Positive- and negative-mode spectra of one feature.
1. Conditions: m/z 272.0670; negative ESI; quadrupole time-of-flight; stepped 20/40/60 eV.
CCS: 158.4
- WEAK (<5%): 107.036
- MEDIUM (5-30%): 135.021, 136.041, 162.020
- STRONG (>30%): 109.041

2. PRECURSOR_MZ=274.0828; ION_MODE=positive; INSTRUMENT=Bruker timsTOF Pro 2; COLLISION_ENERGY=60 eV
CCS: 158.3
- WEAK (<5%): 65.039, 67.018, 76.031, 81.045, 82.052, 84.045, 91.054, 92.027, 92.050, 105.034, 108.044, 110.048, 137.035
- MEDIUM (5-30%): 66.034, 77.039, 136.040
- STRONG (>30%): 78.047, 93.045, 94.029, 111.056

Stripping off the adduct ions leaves 273.0743 from 272.0670 as [M-H]-; 273.0755 from 274.0828 as [M+H]+.
Elemental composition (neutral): C13H11N3O4
Peak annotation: from the [M-H]- precursor, 162.020 C8H4NO3-, 136.041 C7H6NO2-, 135.021 C6H3N2O2-, 109.041 C5H5N2O-
Identify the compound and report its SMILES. O=C(Cc1ccccc1[N+](=O)[O-])Nc1ncccc1O
